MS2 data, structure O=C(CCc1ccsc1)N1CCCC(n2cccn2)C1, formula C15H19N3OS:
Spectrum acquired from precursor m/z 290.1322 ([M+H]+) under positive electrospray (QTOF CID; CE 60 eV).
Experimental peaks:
**abundant (30-100%)** 84.081 [C5H10N+]	97.011 [C5H5S+]
**less abundant (5-30%)** 111.027 [C6H7S+]
**low abundance (0-5%)** 77.039	67.055 [C5H7+]	82.065 [C5H8N+]
